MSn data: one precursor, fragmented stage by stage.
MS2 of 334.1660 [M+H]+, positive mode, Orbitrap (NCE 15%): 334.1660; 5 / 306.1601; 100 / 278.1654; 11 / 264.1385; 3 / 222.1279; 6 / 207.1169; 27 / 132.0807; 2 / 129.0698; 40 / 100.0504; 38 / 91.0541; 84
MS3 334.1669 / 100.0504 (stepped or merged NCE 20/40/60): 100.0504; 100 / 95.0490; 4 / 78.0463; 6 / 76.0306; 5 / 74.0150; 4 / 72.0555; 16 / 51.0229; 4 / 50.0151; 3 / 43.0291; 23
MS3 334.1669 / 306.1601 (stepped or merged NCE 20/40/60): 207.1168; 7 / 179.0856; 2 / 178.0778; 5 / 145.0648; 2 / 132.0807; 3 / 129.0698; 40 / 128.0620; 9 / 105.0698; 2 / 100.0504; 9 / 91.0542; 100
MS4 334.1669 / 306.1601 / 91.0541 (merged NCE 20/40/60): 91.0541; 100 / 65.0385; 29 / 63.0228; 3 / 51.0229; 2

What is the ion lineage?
C19H20N5O+, minus N2 gives C19H20N3O+, minus C12H13N3O gives C7H7+
Which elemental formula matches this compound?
C19H19N5O
Proposed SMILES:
O=C(Cn1cnnn1)N1CCc2ccccc2C1Cc1ccccc1
